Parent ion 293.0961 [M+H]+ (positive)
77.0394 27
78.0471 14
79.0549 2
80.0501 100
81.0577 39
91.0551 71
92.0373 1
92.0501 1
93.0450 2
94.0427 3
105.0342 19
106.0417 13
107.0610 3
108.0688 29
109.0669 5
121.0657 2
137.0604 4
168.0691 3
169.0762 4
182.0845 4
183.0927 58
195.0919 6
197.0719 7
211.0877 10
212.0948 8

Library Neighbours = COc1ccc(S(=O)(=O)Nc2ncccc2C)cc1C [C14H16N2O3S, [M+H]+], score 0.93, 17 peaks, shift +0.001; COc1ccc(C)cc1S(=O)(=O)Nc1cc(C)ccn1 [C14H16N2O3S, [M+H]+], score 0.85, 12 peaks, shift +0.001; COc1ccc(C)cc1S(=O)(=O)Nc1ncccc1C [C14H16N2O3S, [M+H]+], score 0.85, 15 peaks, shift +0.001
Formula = C14H16N2O3S
Fragments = 108.0688 C6H8N2+; 91.0551 C7H7+; 80.0501 C5H6N+
Diagnostic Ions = 77.0394 = phenyl
Smiles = COc1ccc(S(=O)(=O)Nc2cc(C)ccn2)cc1C
Instrument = Bruker timsTOF Pro 2
Collision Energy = 60 eV
Ccs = 167.5
